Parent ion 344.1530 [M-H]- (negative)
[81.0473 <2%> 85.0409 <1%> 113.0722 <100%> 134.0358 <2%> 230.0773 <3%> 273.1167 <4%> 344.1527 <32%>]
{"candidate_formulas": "C17H20FN5O2 (+0.5 ppm), C10H28N5O4PS (+0.9 ppm), C14H29F2NO2S2 (-1.5 ppm), C12H29ClN3O4P (+5.4 ppm), C15H19F4N5 (+7.6 ppm); 47 CHNOPSFCl formulas within 10 ppm", "formula": "C17H20FN5O2", "fragments": "273.1167 C14H14FN4O-; 113.0722 C5H9N2O-", "smiles": "Cn1ccnc1C(NC(=O)N1CCNC(=O)CC1)c1cccc(F)c1", "instrument": "Bruker timsTOF Pro 2", "collision_energy": "stepped 20/40/60 eV", "ccs": "182.8"}
